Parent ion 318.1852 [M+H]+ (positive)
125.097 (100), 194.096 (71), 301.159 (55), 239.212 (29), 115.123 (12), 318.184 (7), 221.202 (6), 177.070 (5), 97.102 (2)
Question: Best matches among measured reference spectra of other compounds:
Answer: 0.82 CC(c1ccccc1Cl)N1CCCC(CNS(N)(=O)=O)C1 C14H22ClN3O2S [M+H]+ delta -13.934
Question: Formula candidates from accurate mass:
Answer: C14H27N3O3S (+1.9 ppm), C10H26F2N5O2P (-4.1 ppm), C14H27F4NS (-6.7 ppm), C16H25F2NO3 (-7.3 ppm); 20 CHNOPSFCl formulas within 10 ppm
Question: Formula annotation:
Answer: C14H27N3O3S
Question: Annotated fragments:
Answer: 301.159 C14H25N2O3S+; 239.212 C14H27N2O+; 221.202 C14H25N2+; 125.097 C8H13O+; 115.123 C6H15N2+
Question: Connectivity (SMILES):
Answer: CC1(C)C(C(=O)N2CCCC(CNS(N)(=O)=O)C2)C1(C)C
Question: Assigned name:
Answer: N-{[1-(2,2,3,3-tetramethylcyclopropanecarbonyl)piperidin-3-yl]methyl}aminosulfonamide
Question: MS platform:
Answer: Bruker timsTOF Pro 2
Question: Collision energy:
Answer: 20 eV
Question: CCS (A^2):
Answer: 172.0
